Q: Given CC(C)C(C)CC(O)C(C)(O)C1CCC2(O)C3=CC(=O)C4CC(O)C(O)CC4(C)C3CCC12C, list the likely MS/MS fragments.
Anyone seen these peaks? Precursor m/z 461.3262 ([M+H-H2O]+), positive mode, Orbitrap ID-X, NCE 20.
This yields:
medium [5-30%]	105.033 [C7H5O+], 251.179, 279.174, 329.211 [C21H29O3+], 347.223 [C21H31O4+], 425.307, 443.315 [C28H43O4+]
tall [30-100%]	301.180 [C19H25O3+], 461.326 [C28H45O5+]
